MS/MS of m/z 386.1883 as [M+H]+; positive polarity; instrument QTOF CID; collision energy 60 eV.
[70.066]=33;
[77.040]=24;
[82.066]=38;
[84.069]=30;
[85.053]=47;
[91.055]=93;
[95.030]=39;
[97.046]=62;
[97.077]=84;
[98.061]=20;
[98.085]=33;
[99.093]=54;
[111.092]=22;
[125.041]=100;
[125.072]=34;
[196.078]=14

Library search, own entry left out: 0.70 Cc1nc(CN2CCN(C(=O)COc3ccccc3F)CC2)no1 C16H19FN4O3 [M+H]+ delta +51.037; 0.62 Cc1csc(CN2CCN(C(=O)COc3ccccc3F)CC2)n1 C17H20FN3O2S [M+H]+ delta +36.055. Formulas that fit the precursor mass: C16H28ClN7S (-1.3 ppm), C21H24FN3O3 (+2.2 ppm), C12H29FN7O2PS (-3.9 ppm); 74 CHNOPSFCl formulas within 10 ppm. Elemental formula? C21H24FN3O3. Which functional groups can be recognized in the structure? amide; tertiary amine; benzene ring; piperazine; aryl fluoride. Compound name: N-benzyl-2-{4-[2-(2-fluorophenoxy)acetyl]piperazin-1-yl}acetamide. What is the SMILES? O=C(CN1CCN(C(=O)COc2ccccc2F)CC1)NCc1ccccc1.
